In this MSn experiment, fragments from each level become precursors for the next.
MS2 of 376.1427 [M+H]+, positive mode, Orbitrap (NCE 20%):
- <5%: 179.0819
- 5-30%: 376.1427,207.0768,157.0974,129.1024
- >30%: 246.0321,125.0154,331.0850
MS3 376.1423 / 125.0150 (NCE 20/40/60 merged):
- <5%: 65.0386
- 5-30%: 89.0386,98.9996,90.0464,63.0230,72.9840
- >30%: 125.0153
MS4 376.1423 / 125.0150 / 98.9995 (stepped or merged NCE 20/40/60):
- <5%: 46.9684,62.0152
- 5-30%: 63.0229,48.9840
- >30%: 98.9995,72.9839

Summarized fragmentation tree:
C19H23ClN3O3+, minus C12H17N3O3 gives C7H6Cl+, minus C2H2 gives C5H4Cl+
Formula	C19H22ClN3O3
Smiles	CCN(CC(=O)N(C)C)C(=O)c1ccc(=O)n(Cc2ccccc2Cl)c1
